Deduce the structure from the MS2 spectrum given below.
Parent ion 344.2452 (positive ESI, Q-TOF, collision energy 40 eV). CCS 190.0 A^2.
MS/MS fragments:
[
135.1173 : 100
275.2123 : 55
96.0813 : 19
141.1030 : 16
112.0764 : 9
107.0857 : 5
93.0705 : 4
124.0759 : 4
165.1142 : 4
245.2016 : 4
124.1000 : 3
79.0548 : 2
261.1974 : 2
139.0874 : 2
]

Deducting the [M+H]+ adduct from the precursor gives 344.2452 - 1.0073 = 343.2379 Da.
Searched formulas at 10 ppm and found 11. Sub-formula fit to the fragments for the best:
C16H30FN5O2 -1.3 ppm, 97%
C19H29N5O +2.1 ppm, 100%
C17H34N3O2P -2.7 ppm, 74%
C18H34ClN3O -3.3 ppm, 74%
Fragment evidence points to C19H29N5O; deviation +2.1 ppm, 8 rings plus double bonds.
Fragment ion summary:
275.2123 C17H27N2O+, loss of C2H3N3
141.1030 C7H13N2O+, loss of C12H17N3
135.1173 C10H15+, loss of C9H15N5O
112.0764 C6H10NO+, loss of C13H20N4
107.0857 C8H11+, loss of C11H19N5O
96.0813 C6H10N+, loss of C13H20N4O
93.0705 C7H9+, loss of C12H21N5O
All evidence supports C19H29N5O with the connectivity O=C(CN1CCCC1Cn1ccnn1)NC1C2CC3CC(C2)CC1C3.
Isomers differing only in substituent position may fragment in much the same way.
